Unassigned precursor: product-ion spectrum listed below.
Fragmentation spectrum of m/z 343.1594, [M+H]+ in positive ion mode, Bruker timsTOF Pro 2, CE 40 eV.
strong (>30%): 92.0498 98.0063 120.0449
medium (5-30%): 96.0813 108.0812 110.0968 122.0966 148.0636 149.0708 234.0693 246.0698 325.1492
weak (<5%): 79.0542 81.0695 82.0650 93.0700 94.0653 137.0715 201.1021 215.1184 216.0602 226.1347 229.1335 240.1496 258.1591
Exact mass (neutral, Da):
342.1514
Product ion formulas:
120.0449 C7H6NO+, 98.0063 C4H4NS+, 92.0498 C6H6N+
Which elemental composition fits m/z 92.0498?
C6H6N+
Which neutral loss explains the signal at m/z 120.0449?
C11H17N3S
Determine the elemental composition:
C18H22N4OS
Unsaturation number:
10
Which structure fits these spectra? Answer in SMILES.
C1CNCCC12CC2N(Cc1nccs1)C(=O)c1cccc(C)n1
